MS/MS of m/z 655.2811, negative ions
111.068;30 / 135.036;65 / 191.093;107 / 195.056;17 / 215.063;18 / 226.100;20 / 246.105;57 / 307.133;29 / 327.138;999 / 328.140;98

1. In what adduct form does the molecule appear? [2M-H]-
2. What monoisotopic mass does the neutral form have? 328.1448
3. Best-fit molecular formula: C16H17FN6O
4. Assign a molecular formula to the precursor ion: C32H33F2N12O2-
5. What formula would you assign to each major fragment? 327.138 C16H16FN6O-, 191.093 C9H11N4O-, 135.036 C7H4FN2-
6. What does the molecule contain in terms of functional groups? amide; aniline nitrogen; nitrile; benzene ring; pyrrolidine; aryl fluoride
7. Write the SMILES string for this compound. CN(Cc1nnc[nH]1)C(=O)C1CCN(c2ccc(C#N)cc2F)C1
8. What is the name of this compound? 1-(4-cyano-2-fluorophenyl)-N-methyl-N-[(4H-1,2,4-triazol-3-yl)methyl]pyrrolidine-3-carboxamide
9. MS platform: Bruker timsTOF Pro 2
10. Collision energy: 40 eV
11. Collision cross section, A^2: 247.9
